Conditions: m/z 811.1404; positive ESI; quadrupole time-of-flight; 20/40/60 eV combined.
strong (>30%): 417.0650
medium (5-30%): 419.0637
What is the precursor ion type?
[2M+Na]+
Elemental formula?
C18H19ClN2O4S
